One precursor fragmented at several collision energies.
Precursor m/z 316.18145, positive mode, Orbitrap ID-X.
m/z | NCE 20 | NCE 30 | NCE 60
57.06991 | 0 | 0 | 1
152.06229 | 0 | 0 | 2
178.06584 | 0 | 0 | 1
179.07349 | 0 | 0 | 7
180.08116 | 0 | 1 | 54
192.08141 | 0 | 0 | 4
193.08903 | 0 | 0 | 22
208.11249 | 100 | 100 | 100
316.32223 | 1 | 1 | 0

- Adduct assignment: [M+H]+
- Empirical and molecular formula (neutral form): C21H21N3
- Assigned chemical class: Indoles and derivatives / Carbazoles
- What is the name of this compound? cmp-5
- SMILES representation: CCn1c2ccccc2c2cc(CNCc3ccccn3)ccc21
